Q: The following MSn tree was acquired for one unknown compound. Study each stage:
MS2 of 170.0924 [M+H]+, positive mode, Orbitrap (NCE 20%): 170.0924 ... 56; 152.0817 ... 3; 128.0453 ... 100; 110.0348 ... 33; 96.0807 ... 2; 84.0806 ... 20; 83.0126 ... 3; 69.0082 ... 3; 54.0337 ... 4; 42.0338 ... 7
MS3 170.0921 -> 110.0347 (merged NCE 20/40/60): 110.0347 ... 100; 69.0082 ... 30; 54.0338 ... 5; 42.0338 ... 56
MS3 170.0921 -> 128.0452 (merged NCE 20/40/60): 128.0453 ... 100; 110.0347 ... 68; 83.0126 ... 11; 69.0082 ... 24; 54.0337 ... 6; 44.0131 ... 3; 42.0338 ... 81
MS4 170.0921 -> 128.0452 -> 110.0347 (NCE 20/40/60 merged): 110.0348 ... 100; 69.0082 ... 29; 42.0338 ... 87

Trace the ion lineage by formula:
C7H12N3O2+ -(C3H8O)-> C4H4N3O+
C7H12N3O2+ -(C3H6)-> C4H6N3O2+ -(H2O)-> C4H4N3O+
Which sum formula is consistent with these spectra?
C7H11N3O2
Assigned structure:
Cc1c(C(=O)O)nnn1C(C)C
